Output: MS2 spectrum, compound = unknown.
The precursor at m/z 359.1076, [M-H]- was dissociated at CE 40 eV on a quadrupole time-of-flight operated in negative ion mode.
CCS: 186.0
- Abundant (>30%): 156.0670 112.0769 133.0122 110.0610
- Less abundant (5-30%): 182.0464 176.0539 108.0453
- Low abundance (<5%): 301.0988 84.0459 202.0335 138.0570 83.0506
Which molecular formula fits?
C18H20N2O4S
Can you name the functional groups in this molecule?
carboxylic acid, amide, lactam, benzene ring, thiophene
Enter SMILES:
CC(NC(=O)C1CCCN(CC(=O)O)C1=O)c1cc2ccccc2s1
Library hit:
2-(3-{[1-(1-benzothiophen-2-yl)ethyl]carbamoyl}-2-oxopiperidin-1-yl)acetic acid
